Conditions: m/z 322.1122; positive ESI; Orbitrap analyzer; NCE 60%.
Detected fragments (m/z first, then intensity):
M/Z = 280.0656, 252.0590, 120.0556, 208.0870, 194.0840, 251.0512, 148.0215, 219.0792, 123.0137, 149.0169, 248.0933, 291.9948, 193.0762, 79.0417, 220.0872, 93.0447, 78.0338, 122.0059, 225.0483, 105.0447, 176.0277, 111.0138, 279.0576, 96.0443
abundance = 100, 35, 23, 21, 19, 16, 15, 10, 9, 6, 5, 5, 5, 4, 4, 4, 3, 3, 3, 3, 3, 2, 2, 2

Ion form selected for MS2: [M+H]+. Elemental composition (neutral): C17H15N5S. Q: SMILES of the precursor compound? CCCSc1nc2ccccc2c2nc(-c3cccnc3)nn12.
